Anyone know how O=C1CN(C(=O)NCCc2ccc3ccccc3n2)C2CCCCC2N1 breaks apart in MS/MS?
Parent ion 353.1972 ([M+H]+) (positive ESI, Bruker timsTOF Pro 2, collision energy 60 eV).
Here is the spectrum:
(98.0970,2) <C6H12N+> | (128.0505,32) <C9H6N+> | (143.0739,12) <C10H9N+> | (156.0819,100) <C11H10N+> | (199.0874,5) <C12H11N2O+>
Collision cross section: 189.1
